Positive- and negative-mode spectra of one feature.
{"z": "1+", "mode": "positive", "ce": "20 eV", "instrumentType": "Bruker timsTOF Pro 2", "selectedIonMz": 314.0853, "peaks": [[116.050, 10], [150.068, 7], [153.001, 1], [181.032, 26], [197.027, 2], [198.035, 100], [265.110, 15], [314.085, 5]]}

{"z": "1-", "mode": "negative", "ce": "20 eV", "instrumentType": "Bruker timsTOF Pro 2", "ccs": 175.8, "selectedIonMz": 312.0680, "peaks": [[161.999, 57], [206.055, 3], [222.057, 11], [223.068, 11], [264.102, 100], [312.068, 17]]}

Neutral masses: 313.0780 from 314.0853 as [M+H]+; 313.0753 from 312.0680 as [M-H]-.
1. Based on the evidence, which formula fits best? C17H15NO3S
2. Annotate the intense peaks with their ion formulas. from the [M-H]- precursor, 161.999 C8H4NOS-
3. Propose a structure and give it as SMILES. N#Cc1ccc(CS(=O)c2ccc3c(c2)OCCCO3)cc1
